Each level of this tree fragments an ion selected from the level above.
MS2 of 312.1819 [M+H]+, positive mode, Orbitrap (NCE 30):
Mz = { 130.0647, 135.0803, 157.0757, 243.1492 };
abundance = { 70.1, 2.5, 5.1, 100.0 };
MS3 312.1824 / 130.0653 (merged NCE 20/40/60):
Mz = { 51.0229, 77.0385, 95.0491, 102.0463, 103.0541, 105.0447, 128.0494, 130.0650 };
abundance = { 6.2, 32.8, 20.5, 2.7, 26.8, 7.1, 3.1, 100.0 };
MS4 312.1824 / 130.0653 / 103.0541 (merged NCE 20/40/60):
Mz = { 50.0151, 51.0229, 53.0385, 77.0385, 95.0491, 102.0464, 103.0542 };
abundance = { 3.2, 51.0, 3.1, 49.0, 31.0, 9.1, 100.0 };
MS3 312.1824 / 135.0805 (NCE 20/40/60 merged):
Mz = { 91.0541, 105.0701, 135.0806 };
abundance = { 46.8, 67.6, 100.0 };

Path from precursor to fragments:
C17H22N5O+, minus C8H14N4O gives C9H8N+, minus CHN gives C8H7+
FORMULA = C17H21N5O
SMILES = CC(C)C(Cn1ccnn1)NC(=O)Cn1ccc2ccccc21
